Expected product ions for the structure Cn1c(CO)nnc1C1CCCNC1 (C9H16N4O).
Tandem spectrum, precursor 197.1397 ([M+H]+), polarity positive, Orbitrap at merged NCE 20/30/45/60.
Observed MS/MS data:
strong (>30%): 168.1131 [C8H14N3O+] 197.1397 [C9H17N4O+]
medium (5-30%): 57.0446 70.0649 [C4H8N+] 82.0650 [C5H8N+] 122.0711 [C6H8N3+] 138.1025 [C7H12N3+] 140.0818 [C6H10N3O+]
